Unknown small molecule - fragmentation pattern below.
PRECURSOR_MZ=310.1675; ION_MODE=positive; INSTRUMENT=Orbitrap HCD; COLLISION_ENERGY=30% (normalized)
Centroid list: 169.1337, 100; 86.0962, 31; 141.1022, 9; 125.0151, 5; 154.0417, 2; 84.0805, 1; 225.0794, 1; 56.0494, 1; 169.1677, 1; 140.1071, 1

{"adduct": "[M+H]+", "formula": "C16H24ClN3O", "smiles": "NC(CCNCc1ccc(Cl)cc1)C(=O)N1CCCCC1"}
